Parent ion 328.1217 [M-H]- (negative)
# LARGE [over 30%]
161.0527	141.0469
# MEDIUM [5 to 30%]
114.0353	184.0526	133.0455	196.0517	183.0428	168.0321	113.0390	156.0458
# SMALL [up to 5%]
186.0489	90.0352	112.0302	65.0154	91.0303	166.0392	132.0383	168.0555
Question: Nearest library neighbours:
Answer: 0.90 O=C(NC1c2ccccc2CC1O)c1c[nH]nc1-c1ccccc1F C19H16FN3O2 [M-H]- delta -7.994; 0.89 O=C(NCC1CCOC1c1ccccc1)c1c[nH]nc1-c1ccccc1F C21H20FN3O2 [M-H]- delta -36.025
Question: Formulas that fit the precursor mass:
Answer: C8H18ClF2N9O (-0.3 ppm), C16H16FN5O2 (+0.5 ppm), C11H17ClFN9 (+3.1 ppm); 41 CHNOPSFCl formulas within 10 ppm
Question: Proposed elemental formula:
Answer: C16H16FN5O2
Question: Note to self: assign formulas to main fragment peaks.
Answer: 196.0517 C11H6N3O-, 186.0489 C10H5FN3-, 161.0527 C9H6FN2-, 156.0458 C10H6NO-
Question: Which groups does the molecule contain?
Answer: amide; benzene ring; pyrazole; aryl fluoride
Question: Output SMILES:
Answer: Cc1noc(CCCNC(=O)c2c[nH]nc2-c2ccccc2F)n1
Question: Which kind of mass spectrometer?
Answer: Bruker timsTOF Pro 2
Question: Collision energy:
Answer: 60 eV
Question: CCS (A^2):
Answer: 181.7
